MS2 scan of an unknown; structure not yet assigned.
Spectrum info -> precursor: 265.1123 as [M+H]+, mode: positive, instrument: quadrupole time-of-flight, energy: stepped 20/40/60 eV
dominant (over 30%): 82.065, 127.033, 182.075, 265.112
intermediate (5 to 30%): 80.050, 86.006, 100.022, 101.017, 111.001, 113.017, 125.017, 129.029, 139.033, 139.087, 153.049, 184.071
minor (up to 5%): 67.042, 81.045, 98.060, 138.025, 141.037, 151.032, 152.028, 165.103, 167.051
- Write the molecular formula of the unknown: C12H16N4OS
- Propose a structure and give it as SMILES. Cc1cc(CN2CCN(c3nccs3)CC2)no1
